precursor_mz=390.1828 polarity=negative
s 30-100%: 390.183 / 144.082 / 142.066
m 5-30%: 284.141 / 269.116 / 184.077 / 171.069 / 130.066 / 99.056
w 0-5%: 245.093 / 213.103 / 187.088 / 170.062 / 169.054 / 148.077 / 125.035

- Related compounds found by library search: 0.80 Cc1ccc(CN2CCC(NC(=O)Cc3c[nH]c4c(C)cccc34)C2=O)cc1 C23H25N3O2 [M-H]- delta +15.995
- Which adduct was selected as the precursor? [M-H]-
- MONOISOTOPIC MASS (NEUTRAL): 391.1896
- Formula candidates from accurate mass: C15H27ClFN7O2 (+0.5 ppm), C23H25N3O3 (+1.2 ppm), C15H26F5N3O3 (+1.6 ppm), C23H25F4N (-5.7 ppm), C20H35Cl2NS (+8.6 ppm); 80 CHNOPSFCl formulas within 10 ppm
- Which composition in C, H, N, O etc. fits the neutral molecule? C23H25N3O3
- For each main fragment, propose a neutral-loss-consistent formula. 144.082 C10H10N-, 142.066 C10H8N-, 130.066 C9H8N-
- What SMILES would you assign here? COc1ccc(CN2CCC(NC(=O)Cc3c[nH]c4c(C)cccc34)C2=O)cc1
- MS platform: Bruker timsTOF Pro 2
- Collision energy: 40 eV
- CCS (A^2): 188.3
